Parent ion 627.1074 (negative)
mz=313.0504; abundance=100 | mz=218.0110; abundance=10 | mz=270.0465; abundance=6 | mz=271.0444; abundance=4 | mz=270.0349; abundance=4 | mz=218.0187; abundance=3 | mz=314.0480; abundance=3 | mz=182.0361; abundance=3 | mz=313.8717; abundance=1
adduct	[2M-H]-
formula	C15H11ClN4O2
groups	amide, benzene ring, pyridine, pyrazole, aryl chloride
smiles	O=C(Nc1cc(-c2cccc(Cl)c2)n[nH]1)c1cc(O)ccn1
instrument	Bruker timsTOF Pro 2
collision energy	stepped 20/40/60 eV
ccs	267.9
